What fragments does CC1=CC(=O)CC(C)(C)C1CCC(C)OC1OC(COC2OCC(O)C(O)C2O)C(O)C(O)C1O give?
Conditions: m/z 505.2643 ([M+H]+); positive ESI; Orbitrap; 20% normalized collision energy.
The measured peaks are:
TALL, > 30 %: 193.159 [C13H21O+], 211.170 [C13H23O2+] | MEDIUM, 5–30 %: 119.086 [C9H11+], 135.117 [C10H15+], 175.149 [C13H19+] | SHORT, ≤ 5 %: 109.101 [C8H13+], 177.055, 373.222 [C19H33O7+]
